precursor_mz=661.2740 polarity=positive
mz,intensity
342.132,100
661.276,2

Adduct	[2M+Na]+
Formula	C17H21NO5
Fragments	342.132 C17H21NNaO5+
Instrument	Bruker timsTOF Pro 2
Collision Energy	20 eV
Ccs	243.6
